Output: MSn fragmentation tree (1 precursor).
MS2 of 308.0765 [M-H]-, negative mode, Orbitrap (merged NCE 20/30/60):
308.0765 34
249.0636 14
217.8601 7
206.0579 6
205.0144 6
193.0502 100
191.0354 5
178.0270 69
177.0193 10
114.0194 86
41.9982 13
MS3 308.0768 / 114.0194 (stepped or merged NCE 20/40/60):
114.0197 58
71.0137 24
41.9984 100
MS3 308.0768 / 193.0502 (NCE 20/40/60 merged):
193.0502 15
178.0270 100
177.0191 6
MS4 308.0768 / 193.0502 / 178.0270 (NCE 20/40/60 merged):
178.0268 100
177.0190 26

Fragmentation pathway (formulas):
C14H14NO7-, minus C4H5NO3 gives C10H9O4-, minus CH3 gives C9H6O4-
{"formula": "C14H15NO7", "class": "Organoheterocyclic compounds > Benzopyrans > 1-benzopyrans", "smiles": "COc1c(O)c(C)cc2oc(NC(C)C(=O)O)c(O)c(=O)c12"}
